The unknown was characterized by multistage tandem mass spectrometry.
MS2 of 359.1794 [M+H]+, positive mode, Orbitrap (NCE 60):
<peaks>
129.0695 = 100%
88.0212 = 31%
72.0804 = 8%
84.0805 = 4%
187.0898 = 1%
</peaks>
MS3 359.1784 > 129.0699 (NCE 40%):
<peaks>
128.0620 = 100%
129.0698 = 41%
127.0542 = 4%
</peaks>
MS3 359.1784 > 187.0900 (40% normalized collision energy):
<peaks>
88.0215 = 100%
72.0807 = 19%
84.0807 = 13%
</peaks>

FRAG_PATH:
C20H27N2O2S+ -(C10H18N2O2S)-> C10H9+
C20H27N2O2S+ -(C12H12O)-> C8H15N2OS+
Question: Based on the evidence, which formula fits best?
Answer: C20H26N2O2S
Question: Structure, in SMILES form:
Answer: O=C(C1CSCN1C(=O)CC1CCc2ccccc2C1)N1CCCC1
